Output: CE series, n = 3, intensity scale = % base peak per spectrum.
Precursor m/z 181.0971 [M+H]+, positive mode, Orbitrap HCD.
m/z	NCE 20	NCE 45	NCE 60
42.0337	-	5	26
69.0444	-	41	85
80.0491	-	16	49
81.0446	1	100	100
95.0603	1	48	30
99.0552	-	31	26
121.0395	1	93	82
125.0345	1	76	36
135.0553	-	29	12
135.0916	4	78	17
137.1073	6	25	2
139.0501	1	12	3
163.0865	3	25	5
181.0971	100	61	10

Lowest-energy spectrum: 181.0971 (C9H13N2O2+) on top. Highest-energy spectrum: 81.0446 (C4H5N2+) on top.
fragments: 163.0865 C9H11N2O+; 139.0501 C6H7N2O2+; 137.1073 C8H13N2+; 135.0916 C8H11N2+; 135.0553 C7H7N2O+; 125.0345 C5H5N2O2+; 121.0395 C6H5N2O+; 99.0552 C4H7N2O+
formula: C9H12N2O2
smiles: CC1CCn2ncc(C(=O)O)c2C1
